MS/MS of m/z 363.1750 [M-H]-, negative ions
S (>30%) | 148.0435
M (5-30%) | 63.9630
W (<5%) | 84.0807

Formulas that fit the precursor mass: C19H28N2O3S (+0.6 ppm), C19H25F5O (-0.8 ppm), C15H28N2O8 (-6.3 ppm), C21H26F2O3 (-7.5 ppm); 58 CHNOPSFCl formulas within 10 ppm
Formula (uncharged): C19H28N2O3S
What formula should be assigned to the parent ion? C19H27N2O3S-
Canonical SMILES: O=C(NCc1ccc(C2CCCCC2)cc1)N1CCCS(=O)(=O)CC1
Instrument: Bruker timsTOF Pro 2
Energy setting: 40 eV
CCS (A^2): 197.6
